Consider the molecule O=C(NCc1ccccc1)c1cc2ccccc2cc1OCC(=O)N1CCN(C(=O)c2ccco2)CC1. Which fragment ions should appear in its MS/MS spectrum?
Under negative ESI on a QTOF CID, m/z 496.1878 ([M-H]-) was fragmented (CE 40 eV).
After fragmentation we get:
| m/z | rel. int. |
|---|---|
| 111.0553 | 6 |
| 127.0525 | 4 |
| 127.0556 | 3 |
| 143.0490 | 25 |
| 145.0719 | 2 |
| 155.0461 | 4 |
| 155.0492 | 4 |
| 168.0815 | 3 |
| 179.0820 | 26 |
| 183.0452 | 72 |
| 225.0419 | 8 |
| 260.1061 | 40 |
| 276.1014 | 100 |
| 288.1011 | 4 |
| 317.0949 | 3 |
